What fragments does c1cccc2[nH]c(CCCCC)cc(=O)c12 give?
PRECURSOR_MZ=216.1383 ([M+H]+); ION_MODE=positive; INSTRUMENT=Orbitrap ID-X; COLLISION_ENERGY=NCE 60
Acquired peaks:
**strong [> 30 %]** 159.0679
**medium [5–30 %]** 172.0759,216.1386
**weak [≤ 5 %]** 130.0653,158.0601
